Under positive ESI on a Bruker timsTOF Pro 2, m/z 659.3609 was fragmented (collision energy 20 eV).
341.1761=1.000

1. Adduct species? [2M+Na]+
2. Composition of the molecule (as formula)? C17H23FN4O
3. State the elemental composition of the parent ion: C34H46F2N8NaO2+
